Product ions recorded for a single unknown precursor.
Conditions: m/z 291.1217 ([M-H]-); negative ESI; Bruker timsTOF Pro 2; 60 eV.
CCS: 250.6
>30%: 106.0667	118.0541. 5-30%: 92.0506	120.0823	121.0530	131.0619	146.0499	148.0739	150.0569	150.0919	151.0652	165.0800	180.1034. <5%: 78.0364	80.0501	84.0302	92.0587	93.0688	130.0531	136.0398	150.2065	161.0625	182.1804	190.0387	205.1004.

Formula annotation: C12H16N6O3. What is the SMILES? CCCc1c(C(=O)Nc2nnn[nH]2)[nH]c(C)c1C(=O)OC.
